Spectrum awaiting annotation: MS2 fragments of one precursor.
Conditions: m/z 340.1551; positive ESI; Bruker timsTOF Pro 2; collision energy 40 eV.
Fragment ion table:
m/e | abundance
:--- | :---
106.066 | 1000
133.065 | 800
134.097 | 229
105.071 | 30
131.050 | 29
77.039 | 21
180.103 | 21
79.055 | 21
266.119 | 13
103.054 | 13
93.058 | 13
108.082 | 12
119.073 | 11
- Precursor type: [M+H]+
- What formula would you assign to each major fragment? 134.097 C9H12N+, 133.065 C9H9O+, 106.066 C7H8N+, 105.071 C8H9+
- Formula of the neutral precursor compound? C20H21NO4
- What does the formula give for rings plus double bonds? 11
- What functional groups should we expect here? carboxylic acid; amide; benzene ring
- SMILES: CC(Cc1ccc(NC(=O)Cc2ccc3c(c2)CCO3)cc1)C(=O)O
